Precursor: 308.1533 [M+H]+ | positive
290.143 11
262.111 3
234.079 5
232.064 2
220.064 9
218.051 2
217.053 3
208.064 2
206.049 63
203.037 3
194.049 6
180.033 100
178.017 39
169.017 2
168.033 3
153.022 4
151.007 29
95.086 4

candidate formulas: C11H19F2N5O3 (+1.4 ppm), C16H22ClN3O (+2.9 ppm), C14H18FN5O2 (+5.1 ppm), C11H22ClF4N3 (+7.1 ppm), C9H19ClFN9 (+7.9 ppm); 24 CHNOPSFCl formulas within 10 ppm
formula: C16H22ClN3O
precursor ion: C16H23ClN3O+
neutral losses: H2O (water) to 290.143
smiles: Cc1c(Cl)cnc(N2CCC(C(C)(C)C)C(O)C2)c1C#N
instrument: Bruker timsTOF Pro 2
collision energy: 40 eV
ccs: 172.8
